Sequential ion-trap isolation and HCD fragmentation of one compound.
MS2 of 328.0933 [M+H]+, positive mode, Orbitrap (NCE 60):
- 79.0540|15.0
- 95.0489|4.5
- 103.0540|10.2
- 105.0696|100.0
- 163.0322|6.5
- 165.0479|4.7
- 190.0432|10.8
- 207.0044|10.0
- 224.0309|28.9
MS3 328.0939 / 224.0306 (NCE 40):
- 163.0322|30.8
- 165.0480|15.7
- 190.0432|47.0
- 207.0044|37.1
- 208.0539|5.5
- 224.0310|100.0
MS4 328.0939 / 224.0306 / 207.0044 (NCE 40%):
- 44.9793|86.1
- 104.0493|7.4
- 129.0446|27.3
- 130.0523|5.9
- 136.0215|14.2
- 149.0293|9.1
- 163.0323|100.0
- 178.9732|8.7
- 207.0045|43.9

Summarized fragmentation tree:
C17H18N3S2+, minus C8H8 gives C9H10N3S2+, minus H3N gives C9H7N2S2+
{"formula": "C17H17N3S2", "smiles": "Nc1nc(SCCc2ccccc2)nc2sc3c(c12)CCC3"}
